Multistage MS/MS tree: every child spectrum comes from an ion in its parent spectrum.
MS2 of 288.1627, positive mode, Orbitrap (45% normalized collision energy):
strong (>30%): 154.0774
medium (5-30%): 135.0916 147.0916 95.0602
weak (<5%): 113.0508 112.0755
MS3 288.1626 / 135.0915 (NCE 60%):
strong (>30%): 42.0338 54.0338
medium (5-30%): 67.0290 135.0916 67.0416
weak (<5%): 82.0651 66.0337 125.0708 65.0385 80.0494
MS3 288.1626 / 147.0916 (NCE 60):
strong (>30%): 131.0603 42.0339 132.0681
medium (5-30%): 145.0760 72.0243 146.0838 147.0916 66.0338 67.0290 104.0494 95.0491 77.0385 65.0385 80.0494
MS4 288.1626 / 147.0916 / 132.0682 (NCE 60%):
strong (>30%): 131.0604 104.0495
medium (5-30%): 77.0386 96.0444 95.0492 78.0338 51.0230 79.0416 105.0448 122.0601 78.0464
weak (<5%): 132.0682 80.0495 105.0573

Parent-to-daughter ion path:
C15H19FN5+, minus C7H8FN3 gives C8H11N2+
C15H19FN5+, minus C6H8FN3 gives C9H11N2+, minus CH3 gives C8H8N2+
Adduct	[M+H]+
Formula	C15H18FN5
Smiles	Cc1cc(C)nc(C2CN(c3nc(C)nc(C)c3F)C2)n1
